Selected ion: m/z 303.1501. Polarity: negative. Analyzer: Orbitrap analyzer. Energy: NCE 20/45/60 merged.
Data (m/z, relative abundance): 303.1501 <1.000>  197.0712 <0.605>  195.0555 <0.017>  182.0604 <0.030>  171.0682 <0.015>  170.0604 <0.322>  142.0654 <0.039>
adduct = [M-H]-
formula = C20H20N2O
smiles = c1(C)ccc(CN2CCc3[nH]c4ccccc4c(=O)c3C2)cc1
